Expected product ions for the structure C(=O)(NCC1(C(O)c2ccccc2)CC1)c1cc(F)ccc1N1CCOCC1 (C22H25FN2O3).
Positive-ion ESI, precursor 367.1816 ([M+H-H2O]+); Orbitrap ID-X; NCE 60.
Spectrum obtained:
peaks = [(73.0282,13),(109.0447,14,"C7H6F+"),(115.0541,35,"C9H7+"),(123.0241,51,"C7H4FO+"),(123.0603,9),(128.0620,38,"C10H8+"),(133.0449,15,"C9H6F+"),(135.0479,36,"C8H6FN+"),(135.0604,20,"C9H8F+"),(136.0558,24,"C8H7FN+"),(143.0855,10,"C11H11+"),(146.0399,9,"C9H5FN+"),(150.0350,10,"C8H5FNO+"),(150.0715,68,"C9H9FN+"),(152.0505,10,"C8H7FNO+"),(161.0636,16,"C10H8FN+"),(162.0716,100,"C10H9FN+"),(164.0508,42,"C9H7FNO+"),(178.0666,82,"C10H9FNO+"),(190.0662,13,"C11H9FNO+")]
